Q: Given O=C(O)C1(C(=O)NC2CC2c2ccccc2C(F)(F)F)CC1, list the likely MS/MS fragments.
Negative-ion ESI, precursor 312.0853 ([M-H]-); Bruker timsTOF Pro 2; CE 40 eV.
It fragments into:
mz <- c(84.0450, 133.0460, 140.0506, 145.0271, 160.0566, 168.0450, 183.0423, 208.0765)
intensity <- c(0.19, 0.56, 0.58, 1.00, 0.38, 0.34, 0.39, 0.44)
CCS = 173.8
